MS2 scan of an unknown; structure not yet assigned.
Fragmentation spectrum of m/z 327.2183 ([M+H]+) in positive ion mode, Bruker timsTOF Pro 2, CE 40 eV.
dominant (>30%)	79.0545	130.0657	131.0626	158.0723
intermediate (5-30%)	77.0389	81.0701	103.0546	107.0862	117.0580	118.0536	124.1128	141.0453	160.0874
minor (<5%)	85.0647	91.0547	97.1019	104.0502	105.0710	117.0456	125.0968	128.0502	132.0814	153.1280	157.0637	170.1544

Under [M+H]+, neutral M equals 327.2183 - 1.0073 = 326.2110 Da.
Note: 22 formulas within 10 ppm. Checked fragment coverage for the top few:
C19H26N4O +1.1 ppm, 92%
C16H27FN4O2 -2.4 ppm, 53%
C17H31N2O2P -4.0 ppm, 53%
C12H23FN10 +5.8 ppm, 62%
C16H30N4OS -9.2 ppm, 44%
Unlike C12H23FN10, C19H26N4O can explain m/z 125.0968, namely as C8H13O+.
Best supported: C19H26N4O, mass error +1.1 ppm, RDBE 9.
MS2 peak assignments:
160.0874 C9H10N3+, loss of C10H17NO
158.0723 C9H8N3+, loss of C10H19NO
124.1128 C8H14N+, loss of C11H13N3O
107.0862 C8H11+, loss of C11H16N4O
79.0545 C6H7+, loss of C13H20N4O
Annotated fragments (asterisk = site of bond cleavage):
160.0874 *Cc1c[nH]nc1-c1cccnc1
158.0723 *Cc1c[nH]nc1-c1cccnc1
124.1128 *NC1CC(*)C12CCCC2
107.0862 *C1CC(*)C12CCCC2
Structure: CCOC1CC(NCc2c[nH]nc2-c2cccnc2)C12CCCC2 (C19H26N4O).
